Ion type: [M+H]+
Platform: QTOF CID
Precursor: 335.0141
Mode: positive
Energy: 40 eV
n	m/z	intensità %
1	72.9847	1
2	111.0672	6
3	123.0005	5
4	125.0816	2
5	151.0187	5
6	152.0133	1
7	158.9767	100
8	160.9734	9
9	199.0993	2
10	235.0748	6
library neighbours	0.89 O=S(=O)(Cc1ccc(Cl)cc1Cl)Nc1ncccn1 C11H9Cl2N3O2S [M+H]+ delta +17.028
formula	C11H12Cl2N4O2S
precursor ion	C11H13Cl2N4O2S+
fragments	158.9767 C7H5Cl2+; 111.0672 C4H7N4+
smiles	Cc1nc(NS(=O)(=O)Cc2c(Cl)cccc2Cl)n(C)n1
